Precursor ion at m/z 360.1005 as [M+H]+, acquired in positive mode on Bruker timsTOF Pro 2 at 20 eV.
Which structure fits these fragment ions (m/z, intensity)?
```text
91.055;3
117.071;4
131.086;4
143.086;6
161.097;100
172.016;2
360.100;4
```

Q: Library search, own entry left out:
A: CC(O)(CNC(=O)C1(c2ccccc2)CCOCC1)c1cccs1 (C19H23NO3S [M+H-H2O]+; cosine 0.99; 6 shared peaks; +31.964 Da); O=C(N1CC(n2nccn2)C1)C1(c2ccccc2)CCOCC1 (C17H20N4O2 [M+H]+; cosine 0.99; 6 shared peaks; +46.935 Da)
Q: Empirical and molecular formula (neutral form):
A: C19H18ClNO4
Q: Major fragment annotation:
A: 161.097 C11H13O+; 143.086 C11H11+; 131.086 C10H11+; 117.071 C9H9+
Q: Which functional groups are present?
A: amide; benzene ring; aryl chloride
Q: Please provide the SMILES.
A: O=C(Nc1cc2c(cc1Cl)OCO2)C1(c2ccccc2)CCOCC1
